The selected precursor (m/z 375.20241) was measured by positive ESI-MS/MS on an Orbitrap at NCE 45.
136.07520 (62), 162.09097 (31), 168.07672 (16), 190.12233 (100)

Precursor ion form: [M+H]+. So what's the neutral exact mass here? 374.1954. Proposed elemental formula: C19H26N4O4. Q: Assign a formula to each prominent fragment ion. 190.12233 C12H16NO+; 168.07672 C7H10N3O2+; 162.09097 C10H12NO+; 136.07520 C8H10NO+. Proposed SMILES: COc1ccccc1N1CCC(NC(=O)CN2C(=O)NC(C)(C)C2=O)CC1.
